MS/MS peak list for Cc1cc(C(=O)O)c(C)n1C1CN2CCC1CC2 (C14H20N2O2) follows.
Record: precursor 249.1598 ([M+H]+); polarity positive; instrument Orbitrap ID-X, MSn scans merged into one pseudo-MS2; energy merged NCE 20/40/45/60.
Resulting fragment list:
42.034; 7 [C2H4N+] | 56.049; 5 [C3H6N+] | 65.038; 7 [C5H5+] | 67.054; 4 [C5H7+] | 77.038; 6 [C6H5+] | 80.049; 4 [C5H6N+] | 82.065; 9 [C5H8N+] | 93.057; 23 [C6H7N+] | 96.081; 13 [C6H10N+] | 106.065; 7 [C7H8N+] | 107.073; 5 [C7H9N+] | 108.081; 86 [C7H10N+] | 110.096; 24 [C7H12N+] | 134.060; 18 [C8H8NO+] | 152.071; 42 [C8H10NO2+] | 249.160; 100 [C14H21N2O2+]
